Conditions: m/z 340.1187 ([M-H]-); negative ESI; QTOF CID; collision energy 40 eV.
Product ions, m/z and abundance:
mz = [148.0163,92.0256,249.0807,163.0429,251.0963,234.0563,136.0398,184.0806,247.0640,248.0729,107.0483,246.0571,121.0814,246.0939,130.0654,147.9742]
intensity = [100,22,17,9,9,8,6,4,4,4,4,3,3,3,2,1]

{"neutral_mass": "341.1263", "formula": "C19H19NO5", "precursor_ion": "C19H18NO5-", "groups": "carboxylic acid, amide, methoxy, benzene ring", "smiles": "COc1ccc(OC)c(C(=O)N2CCc3c(cccc3C(=O)O)C2)c1"}
